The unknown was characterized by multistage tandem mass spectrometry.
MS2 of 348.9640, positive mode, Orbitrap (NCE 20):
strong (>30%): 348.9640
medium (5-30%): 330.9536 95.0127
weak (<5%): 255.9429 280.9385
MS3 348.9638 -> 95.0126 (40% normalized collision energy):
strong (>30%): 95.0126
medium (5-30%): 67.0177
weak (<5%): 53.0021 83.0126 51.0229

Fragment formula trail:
C14H10BrN2O2S+ -(C9H7BrN2S)-> C5H3O2+
Q: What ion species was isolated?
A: [M+H]+
Q: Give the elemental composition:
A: C14H9BrN2O2S
Q: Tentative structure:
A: O=C(Nc1nc(-c2ccc(Br)cc2)cs1)c1ccco1
